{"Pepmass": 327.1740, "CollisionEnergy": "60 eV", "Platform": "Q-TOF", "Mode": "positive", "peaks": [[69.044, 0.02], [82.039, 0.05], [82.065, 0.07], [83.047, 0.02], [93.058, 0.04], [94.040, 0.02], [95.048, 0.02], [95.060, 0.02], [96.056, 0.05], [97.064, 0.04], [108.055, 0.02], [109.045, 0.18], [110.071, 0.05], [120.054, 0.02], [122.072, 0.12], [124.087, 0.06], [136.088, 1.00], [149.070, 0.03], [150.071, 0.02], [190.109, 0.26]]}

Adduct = [M+H]+
Neutral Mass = 326.1655
Diagnostic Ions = 109.045 = fluorobenzyl
Formula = C17H19FN6
Rdbe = 11
Groups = aniline nitrogen; benzene ring; pyrazole; aryl fluoride
Name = N-[(3-fluorophenyl)methyl]-1-({5H,6H,7H,8H-[1,2,4]triazolo[4,3-a]pyridin-3-yl}methyl)-1H-pyrazol-4-amine
Smiles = Fc1cccc(CNc2cnn(Cc3nnc4n3CCCC4)c2)c1
